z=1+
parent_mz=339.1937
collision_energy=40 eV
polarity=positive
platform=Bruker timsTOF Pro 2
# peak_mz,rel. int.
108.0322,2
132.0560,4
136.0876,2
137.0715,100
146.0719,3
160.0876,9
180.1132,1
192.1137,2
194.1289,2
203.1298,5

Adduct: [M+H]+. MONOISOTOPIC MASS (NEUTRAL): 338.1855. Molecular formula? C18H22N6O. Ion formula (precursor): C18H23N6O+. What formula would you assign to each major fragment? 203.1298 C11H15N4+, 160.0876 C9H10N3+, 146.0719 C8H8N3+, 137.0715 C7H9N2O+, 132.0560 C7H6N3+. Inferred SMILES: CCCc1cc(C(=O)N2CCCN(c3ncccc3C#N)CC2)[nH]n1. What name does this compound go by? 2-[4-(3-propyl-1H-pyrazole-5-carbonyl)-1,4-diazepan-1-yl]pyridine-3-carbonitrile.
